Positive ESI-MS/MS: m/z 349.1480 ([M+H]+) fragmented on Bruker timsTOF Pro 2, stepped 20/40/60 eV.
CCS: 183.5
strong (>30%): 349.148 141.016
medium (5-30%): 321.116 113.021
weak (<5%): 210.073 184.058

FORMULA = C17H18F2N4O2
SMILES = CCOc1cc(N2CCN(C(=O)c3ccc(F)cc3F)CC2)ncn1
